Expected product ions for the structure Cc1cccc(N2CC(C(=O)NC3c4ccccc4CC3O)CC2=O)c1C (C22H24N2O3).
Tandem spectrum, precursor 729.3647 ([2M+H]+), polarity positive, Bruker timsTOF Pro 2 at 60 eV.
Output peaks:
mzs = { 100.0401, 105.0705, 133.0654, 134.0972, 188.1078, 216.1027, 232.0974, 233.1291, 365.1872 };
intensities = { 33, 31, 620, 901, 46, 29, 63, 1000, 106 };
assignment = ["C4H6NO2+", "C8H9+", "C9H9O+", "C9H12N+", "C12H14NO+", "C13H14NO2+", "C13H14NO3+", "C13H17N2O2+", "C22H25N2O3+"]
CCS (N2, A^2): 276.6
